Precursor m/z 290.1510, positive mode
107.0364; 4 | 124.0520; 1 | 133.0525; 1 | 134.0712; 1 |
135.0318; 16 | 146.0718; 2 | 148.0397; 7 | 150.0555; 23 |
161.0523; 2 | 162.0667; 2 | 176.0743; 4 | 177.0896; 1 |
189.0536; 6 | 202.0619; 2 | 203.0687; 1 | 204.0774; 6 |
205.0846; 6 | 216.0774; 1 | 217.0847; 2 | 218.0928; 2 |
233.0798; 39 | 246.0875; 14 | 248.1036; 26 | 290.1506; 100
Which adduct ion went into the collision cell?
[M+H]+
What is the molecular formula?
C15H19N3O3
Can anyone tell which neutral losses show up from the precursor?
C3H6 (propene) to 248.1036
Structure, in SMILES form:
CCCOc1ccc(-c2nnc3n2CCOC3)cc1OC
Substance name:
3-(3-methoxy-4-propoxyphenyl)-5H,6H,8H-[1,2,4]triazolo[3,4-c][1,4]oxazine
MS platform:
Bruker timsTOF Pro 2
CE:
20/40/60 eV combined
CCS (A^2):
171.7
